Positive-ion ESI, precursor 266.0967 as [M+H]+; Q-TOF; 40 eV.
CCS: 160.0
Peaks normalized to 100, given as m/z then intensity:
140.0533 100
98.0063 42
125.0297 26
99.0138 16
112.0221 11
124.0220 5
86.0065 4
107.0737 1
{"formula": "C12H15N3O2S", "smiles": "c1csc(C(C)(CC)NC(=O)c2cc(C)no2)n1"}
